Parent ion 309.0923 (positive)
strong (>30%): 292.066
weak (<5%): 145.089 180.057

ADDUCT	[M+H]+
FORMULA	C16H18Cl2N2
GROUPS	primary amine; benzene ring; aryl chloride
SMILES	CC(N)(c1ccc(Cl)cc1)C(C)(N)c1ccc(Cl)cc1
INSTRUMENT	Orbitrap ID-X
COLLISION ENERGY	20% (normalized)
